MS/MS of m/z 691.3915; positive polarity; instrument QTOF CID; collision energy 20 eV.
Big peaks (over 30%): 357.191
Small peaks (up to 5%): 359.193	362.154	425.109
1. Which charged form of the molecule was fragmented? [2M+Na]+
2. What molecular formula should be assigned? C17H26N4O3
